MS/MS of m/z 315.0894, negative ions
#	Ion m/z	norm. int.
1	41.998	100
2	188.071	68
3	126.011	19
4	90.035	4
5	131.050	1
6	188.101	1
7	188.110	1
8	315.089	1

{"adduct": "[M-H]-", "formula": "C17H17ClN2O2", "diagnostic_ions": "41.998 = cyanate", "groups": "alcohol; urea; benzene ring; aryl chloride", "smiles": "C1(O)(CNC(=O)Nc2ccccc2Cl)CCc2ccccc21", "instrument": "Orbitrap ID-X, MSn scans merged into one pseudo-MS2", "collision_energy": "NCE 15/20/40/60 merged"}
